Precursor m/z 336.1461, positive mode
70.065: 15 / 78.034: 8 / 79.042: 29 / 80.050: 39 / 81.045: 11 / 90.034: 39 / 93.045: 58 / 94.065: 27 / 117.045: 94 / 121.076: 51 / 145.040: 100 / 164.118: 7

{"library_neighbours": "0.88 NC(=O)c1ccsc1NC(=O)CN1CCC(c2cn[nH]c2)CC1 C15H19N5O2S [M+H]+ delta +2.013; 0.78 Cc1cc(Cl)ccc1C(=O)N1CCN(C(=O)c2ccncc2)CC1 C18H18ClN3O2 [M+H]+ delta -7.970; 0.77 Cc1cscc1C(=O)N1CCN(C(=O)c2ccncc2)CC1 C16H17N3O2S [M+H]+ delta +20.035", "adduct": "[M+H]+", "formula": "C18H17N5O2", "precursor_ion": "C18H18N5O2+", "fragments": "145.040 C8H5N2O+, 121.076 C7H9N2+, 117.045 C7H5N2+, 93.045 C5H5N2+, 80.050 C5H6N+", "smiles": "c1c(C(=O)N2CCN(C(=O)c3ccncc3)CC2)ccc2[nH]ncc12", "instrument": "Bruker timsTOF Pro 2", "collision_energy": "60 eV", "ccs": "188.3"}
